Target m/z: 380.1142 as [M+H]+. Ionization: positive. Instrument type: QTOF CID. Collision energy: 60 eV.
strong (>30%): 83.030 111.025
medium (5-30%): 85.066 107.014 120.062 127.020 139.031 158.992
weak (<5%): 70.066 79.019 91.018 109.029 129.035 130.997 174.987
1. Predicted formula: C16H20F3NO4S
2. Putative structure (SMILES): O=S(=O)(c1ccc(OC2CCOCC2)c(F)c1)N(CC(F)F)C1CC1
